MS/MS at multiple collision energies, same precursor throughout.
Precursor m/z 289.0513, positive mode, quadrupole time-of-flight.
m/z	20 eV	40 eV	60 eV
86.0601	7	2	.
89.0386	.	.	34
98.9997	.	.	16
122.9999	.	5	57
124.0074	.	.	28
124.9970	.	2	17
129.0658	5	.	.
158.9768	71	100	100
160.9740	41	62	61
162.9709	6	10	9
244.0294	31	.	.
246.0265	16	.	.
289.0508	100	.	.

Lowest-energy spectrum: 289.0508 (C12H15Cl2N2O2+) on top. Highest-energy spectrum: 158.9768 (C7H5Cl2+) on top.
What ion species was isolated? [M+H]+. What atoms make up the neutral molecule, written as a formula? C12H14Cl2N2O2. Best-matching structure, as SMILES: NC(=O)C1CN(Cc2c(Cl)cccc2Cl)CCO1. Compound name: 4-[(2,6-dichlorophenyl)methyl]morpholine-2-carboxamide.
